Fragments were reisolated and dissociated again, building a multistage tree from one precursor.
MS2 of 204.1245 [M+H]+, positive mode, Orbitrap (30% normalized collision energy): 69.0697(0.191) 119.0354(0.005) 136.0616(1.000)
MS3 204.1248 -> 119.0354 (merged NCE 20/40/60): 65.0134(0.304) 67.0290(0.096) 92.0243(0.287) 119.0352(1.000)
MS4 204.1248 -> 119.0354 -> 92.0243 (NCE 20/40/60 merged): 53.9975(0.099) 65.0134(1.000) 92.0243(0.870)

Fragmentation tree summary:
C10H14N5+ -(C5H11N)-> C5H3N4+ -(CHN)-> C4H2N3+
{"formula": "C10H13N5", "np_class": "Alkaloids / Pseudoalkaloids / Purine alkaloids", "smiles": "CC(C)=CCn1cnc(N)c2ncnc1-2", "name": "Triacanthine", "reported_from": "Sphaerophysa salsula, Gleditsia triacanthos, among others"}
